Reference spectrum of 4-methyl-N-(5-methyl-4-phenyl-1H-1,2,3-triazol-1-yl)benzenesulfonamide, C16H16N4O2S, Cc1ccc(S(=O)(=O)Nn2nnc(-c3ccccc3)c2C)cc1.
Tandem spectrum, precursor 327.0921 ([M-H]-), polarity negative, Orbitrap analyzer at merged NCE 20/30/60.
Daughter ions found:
+++ [> 30 %] at m/z 155.0164 / 327.0911 [C16H15N4O2S-].
++ [5–30 %] at m/z 63.9619 [O2S-] / 91.0547 [C7H7-].
